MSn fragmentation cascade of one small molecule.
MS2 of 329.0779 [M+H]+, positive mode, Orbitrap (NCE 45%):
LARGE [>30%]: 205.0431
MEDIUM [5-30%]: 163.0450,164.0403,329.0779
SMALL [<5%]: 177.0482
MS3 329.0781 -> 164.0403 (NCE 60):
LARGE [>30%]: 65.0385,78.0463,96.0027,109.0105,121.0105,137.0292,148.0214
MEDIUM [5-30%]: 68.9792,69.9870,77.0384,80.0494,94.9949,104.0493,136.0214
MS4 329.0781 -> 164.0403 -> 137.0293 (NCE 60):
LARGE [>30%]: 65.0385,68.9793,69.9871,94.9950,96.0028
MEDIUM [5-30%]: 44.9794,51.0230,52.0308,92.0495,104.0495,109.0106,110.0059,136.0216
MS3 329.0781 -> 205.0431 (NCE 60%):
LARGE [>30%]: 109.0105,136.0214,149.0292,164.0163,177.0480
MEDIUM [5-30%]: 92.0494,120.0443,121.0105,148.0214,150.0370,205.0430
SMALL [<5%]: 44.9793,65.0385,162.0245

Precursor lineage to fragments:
C17H17N2OS2+ -(C9H9OS)-> C8H8N2S+ -(CHN)-> C7H7NS+
C17H17N2OS2+ -(C7H8S)-> C10H9N2OS+
{"formula": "C17H16N2OS2", "smiles": "Cc1ccc(SCC(=O)Nc2ccc3nc(C)sc3c2)cc1"}
